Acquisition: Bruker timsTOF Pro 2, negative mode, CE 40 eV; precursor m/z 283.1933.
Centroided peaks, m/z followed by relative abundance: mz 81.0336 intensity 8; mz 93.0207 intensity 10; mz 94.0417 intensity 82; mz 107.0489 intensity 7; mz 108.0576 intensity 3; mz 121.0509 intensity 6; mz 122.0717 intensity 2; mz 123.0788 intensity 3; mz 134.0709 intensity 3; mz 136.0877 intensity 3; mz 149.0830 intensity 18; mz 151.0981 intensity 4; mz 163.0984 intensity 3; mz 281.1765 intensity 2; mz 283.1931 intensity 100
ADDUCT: [M-H]-
NEUTRAL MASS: 284.2001
FRAGMENTS: 151.0981 C7H11N4-, 149.0830 C7H9N4-, 123.0788 C6H9N3-, 121.0509 C5H5N4-, 107.0489 C5H5N3-, 94.0417 C4H4N3-, 93.0207 C3HN4-, 81.0336 C3H3N3-
FORMULA: C17H24N4
NAME: 1-{[4-(propan-2-yl)phenyl]methyl}-2-(1H-1,2,4-triazol-3-yl)piperidine
SMILES: CC(C)c1ccc(CN2CCCCC2c2nc[nH]n2)cc1
